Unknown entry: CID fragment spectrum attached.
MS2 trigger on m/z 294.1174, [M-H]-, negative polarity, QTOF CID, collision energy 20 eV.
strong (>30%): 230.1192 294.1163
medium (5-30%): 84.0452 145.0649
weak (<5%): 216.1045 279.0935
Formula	C15H21NO3S
Groups	amide, benzene ring
Smiles	CC(CS(C)=O)C(=O)NC1CCCOc2ccccc21
Name	3-methanesulfinyl-2-methyl-N-(2,3,4,5-tetrahydro-1-benzoxepin-5-yl)propanamide
